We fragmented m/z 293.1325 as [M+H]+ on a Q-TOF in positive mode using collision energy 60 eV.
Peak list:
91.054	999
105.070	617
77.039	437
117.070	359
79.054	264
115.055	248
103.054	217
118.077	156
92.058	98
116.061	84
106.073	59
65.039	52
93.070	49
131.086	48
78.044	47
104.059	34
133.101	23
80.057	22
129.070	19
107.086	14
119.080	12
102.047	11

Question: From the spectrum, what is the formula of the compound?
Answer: C15H20N2O2S
Question: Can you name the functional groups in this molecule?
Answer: benzene ring, pyrazole
Question: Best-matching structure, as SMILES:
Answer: Cc1cc(C)n(S(=O)(=O)c2ccc(C(C)(C)C)cc2)n1
